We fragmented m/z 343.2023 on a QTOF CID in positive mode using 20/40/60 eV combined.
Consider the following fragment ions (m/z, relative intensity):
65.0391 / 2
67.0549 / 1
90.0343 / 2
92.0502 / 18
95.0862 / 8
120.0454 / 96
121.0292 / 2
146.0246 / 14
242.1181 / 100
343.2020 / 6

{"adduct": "[M+H]+", "neutral_mass": "342.1943", "precursor_ion": "C20H27N2O3+", "fragments": "242.1181 C15H16NO2+; 146.0246 C8H4NO2+; 120.0454 C7H6NO+; 95.0862 C7H11+; 92.0502 C6H6N+", "formula": "C20H26N2O3", "rdbe": "9", "groups": "amide; benzene ring", "name": "4-[2-(cyclohex-1-en-1-yl)acetamido]-N-(oxan-4-yl)benzamide", "smiles": "O=C(CC1=CCCCC1)Nc1ccc(C(=O)NC2CCOCC2)cc1"}
